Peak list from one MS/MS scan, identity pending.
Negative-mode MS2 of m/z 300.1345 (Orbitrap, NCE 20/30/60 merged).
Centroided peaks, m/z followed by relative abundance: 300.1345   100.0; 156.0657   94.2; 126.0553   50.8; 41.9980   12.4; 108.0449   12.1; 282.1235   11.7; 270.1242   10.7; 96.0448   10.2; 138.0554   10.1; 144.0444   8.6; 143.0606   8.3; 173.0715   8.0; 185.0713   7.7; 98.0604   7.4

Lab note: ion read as [M-H]-, so M = 300.1345 + 1.0073 = 301.1418 Da.
Mass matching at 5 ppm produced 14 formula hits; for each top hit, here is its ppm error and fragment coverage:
C11H20ClN7O 0.0 ppm, 63%
C10H20N7O2P +0.6 ppm, 58%
C9H16FN9O2 +2.2 ppm, 54%
C16H19N3O3 -2.9 ppm, 100%
C8H21ClFN7O2 -3.8 ppm, 60%
Going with C16H19N3O3 here - most fragments fit it, -2.9 ppm off, RDBE 9.
The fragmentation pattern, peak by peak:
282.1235 C16H16N3O2-, loss of water (H2O)
270.1242 C15H16N3O2-, loss of formaldehyde (CH2O)
156.0657 C7H10NO3-, loss of C9H8N2
144.0444 C9H6NO-, loss of C7H12N2O2
138.0554 C7H8NO2-, loss of C9H10N2O
126.0553 C6H8NO2-, loss of C10H10N2O
108.0449 C6H6NO-, loss of C10H12N2O2
96.0448 C5H6NO-, loss of C11H12N2O2
41.9980 CNO-, loss of C15H18N2O2; cyanate
Fragment-to-structure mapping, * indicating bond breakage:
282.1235 *C(CNC(=O)C1CCOC1)c1ccc(-n2cccn2)cc1
156.0657 *C(O)CNC(=O)C1CCOC1
138.0554 *C(*)CNC(=O)C1CCOC1
126.0553 *CNC(=O)C1CCOC1
Best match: N-{2-hydroxy-2-[4-(1H-pyrazol-1-yl)phenyl]ethyl}oxolane-3-carboxamide (C16H19N3O3), SMILES OC(CNC(=O)C1CCOC1)c1ccc(-n2cccn2)cc1
Closely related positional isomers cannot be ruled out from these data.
